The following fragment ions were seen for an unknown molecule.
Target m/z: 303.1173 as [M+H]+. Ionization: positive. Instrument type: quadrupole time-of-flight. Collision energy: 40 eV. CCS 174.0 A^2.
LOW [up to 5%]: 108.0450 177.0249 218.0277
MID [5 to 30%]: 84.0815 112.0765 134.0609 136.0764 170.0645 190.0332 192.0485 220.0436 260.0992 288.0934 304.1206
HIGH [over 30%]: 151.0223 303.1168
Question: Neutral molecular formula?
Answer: C16H18N2O2S
Question: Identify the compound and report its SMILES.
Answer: COc1ccc(-c2ncc(C(=O)N3CCCCC3)s2)cc1
Question: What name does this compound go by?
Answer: 1-[2-(4-methoxyphenyl)-1,3-thiazole-5-carbonyl]piperidine
